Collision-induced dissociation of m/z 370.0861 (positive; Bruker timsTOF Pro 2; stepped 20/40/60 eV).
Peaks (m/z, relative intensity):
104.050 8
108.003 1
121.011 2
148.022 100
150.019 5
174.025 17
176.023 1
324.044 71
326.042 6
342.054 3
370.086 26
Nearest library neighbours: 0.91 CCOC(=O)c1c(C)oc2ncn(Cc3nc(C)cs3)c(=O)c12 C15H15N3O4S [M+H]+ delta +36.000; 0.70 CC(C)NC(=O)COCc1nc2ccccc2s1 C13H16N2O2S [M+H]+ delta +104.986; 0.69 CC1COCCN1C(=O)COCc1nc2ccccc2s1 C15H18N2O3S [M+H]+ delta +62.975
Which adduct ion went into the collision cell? [M+H]+
Proposed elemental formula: C18H15N3O4S
Losses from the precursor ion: C2H4 (ethylene) to 342.054; C2H6O (ethanol) to 324.044
Functional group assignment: ester, benzene ring, furan, thiazole, pyrimidine
Translate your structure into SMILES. c1cccc2nc(Cn3cnc4oc(C)c(C(=O)OCC)c4c3=O)sc12
